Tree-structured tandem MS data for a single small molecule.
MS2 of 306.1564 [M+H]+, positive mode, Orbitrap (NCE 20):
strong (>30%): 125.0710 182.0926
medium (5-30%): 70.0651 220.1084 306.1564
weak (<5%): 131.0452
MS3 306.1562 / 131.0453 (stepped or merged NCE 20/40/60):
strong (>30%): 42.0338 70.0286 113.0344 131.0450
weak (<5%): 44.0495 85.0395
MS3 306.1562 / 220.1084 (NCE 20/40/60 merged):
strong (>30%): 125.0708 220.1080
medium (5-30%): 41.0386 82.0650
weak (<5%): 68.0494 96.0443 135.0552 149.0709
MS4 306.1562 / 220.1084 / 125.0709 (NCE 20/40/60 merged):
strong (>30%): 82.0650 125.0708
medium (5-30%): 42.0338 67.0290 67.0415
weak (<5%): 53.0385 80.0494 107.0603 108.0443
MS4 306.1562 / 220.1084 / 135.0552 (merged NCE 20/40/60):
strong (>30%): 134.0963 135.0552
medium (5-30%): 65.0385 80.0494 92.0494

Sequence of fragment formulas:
C14H20N5O3+, minus C3H6N2O gives C11H14N3O2+, minus C5H5NO gives C6H9N2O+
C14H20N5O3+, minus C3H6N2O gives C11H14N3O2+, minus C4H7NO gives C7H7N2O+
{"formula": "C14H19N5O3", "smiles": "Cc1cc(C)nc(OC2CCN(C(=O)N3CCNC3=O)C2)n1"}
